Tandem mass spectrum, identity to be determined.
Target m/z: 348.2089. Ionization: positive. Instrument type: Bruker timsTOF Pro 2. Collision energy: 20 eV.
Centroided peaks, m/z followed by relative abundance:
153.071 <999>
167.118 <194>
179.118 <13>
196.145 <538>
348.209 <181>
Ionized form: [M+H]+. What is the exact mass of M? 347.2009. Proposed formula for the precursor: C19H27FN3O2+. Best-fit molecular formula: C19H26FN3O2. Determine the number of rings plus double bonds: 8. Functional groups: methoxy, secondary amine, benzene ring, imidazole, aryl fluoride. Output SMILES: CCn1ccnc1C1OCCC1CNC(C)c1ccc(OC)cc1F.
